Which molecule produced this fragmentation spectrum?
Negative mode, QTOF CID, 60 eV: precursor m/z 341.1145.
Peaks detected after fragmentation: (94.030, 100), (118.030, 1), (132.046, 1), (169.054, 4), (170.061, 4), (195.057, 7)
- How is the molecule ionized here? [M-H]-
- Calc. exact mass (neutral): 342.1216
- Give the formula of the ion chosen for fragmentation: C18H17N2O5-
- The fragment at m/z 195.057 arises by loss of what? C6H10O4
- Give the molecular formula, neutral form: C18H18N2O5
- Best-matching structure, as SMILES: c1cc(Oc2cccnc2)ccc1C(=O)N1CCOCC1CC(=O)O
